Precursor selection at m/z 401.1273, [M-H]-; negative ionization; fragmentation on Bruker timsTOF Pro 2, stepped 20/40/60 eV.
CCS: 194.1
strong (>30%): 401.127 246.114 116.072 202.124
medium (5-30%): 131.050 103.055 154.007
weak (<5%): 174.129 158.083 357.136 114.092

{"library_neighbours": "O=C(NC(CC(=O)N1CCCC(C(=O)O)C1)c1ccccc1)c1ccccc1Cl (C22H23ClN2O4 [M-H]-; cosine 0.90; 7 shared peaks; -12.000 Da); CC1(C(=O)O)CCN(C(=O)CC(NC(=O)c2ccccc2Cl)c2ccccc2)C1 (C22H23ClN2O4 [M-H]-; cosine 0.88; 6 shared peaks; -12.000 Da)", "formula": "C21H23ClN2O4", "smiles": "CC(C)C(NC(=O)CC(NC(=O)c1ccccc1Cl)c1ccccc1)C(=O)O"}
